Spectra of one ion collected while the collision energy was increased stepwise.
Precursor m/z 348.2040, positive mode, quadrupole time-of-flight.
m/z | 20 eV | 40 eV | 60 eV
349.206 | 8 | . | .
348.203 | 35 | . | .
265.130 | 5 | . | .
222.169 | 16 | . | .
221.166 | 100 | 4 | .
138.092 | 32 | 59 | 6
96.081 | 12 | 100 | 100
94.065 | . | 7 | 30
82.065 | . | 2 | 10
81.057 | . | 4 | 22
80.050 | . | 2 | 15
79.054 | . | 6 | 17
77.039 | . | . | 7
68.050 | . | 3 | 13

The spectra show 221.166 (C13H21N2O+) as the strongest signal at low energy, with 96.081 (C6H10N+) taking its place at high energy.
ADDUCT: [M+H]+
FRAGMENTS: 221.166 C13H21N2O+; 138.092 C8H12NO+; 96.081 C6H10N+; 94.065 C6H8N+; 81.057 C5H7N+; 80.050 C5H6N+; 79.054 C6H7+; 68.050 C4H6N+
FORMULA: C17H25N5O3
SMILES: COC(=O)c1cn(C2CCN(Cc3ncc(C(C)(C)C)o3)CC2)nn1
